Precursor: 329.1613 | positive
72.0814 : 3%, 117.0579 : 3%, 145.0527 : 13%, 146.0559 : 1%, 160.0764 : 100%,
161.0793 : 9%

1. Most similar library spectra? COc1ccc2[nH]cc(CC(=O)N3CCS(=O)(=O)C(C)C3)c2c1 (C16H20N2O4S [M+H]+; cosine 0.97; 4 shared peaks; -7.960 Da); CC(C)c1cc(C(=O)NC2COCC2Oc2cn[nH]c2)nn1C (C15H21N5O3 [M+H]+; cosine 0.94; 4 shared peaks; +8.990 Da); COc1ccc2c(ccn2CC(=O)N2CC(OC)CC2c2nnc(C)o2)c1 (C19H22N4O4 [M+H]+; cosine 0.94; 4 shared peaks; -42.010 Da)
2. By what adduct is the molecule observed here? [M+H]+
3. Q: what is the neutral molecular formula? C17H20N4O3
4. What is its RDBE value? 10
5. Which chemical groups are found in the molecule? amide; methoxy; benzene ring; indole
6. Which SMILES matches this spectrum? COc1ccc2[nH]cc(CC(=O)NC(c3ncon3)C(C)C)c2c1
7. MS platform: Bruker timsTOF Pro 2
8. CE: 40 eV
9. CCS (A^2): 174.7
